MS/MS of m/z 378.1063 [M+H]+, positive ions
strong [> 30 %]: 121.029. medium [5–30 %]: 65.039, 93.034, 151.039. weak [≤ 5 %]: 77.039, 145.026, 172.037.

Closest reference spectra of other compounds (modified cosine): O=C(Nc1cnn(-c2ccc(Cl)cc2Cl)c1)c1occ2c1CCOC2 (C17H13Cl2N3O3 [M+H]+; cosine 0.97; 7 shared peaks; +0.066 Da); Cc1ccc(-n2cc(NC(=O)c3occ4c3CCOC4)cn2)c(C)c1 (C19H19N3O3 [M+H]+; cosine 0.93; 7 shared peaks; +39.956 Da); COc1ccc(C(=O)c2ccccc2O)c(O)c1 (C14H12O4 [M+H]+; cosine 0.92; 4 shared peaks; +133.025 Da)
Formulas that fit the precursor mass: C18H14F3N3O3 (+0.8 ppm), C15H16ClN7O3 (-3.4 ppm), C14H21FN3O4PS (+4.2 ppm), C12H16F5N3O5 (-5.3 ppm), C13H29ClNO3PS2 (-6.6 ppm); 128 CHNOPSFCl formulas within 10 ppm
Elemental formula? C18H14F3N3O3
Identify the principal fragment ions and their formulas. 151.039 C8H7O3+; 121.029 C7H5O2+; 93.034 C6H5O+
RDBE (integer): 12
Resolved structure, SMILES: c1ccc(C(F)(F)F)cc1-n1cc(NC(=O)c2occ3c2CCOC3)cn1
Instrument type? Bruker timsTOF Pro 2
Energy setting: 60 eV
CCS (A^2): 194.7
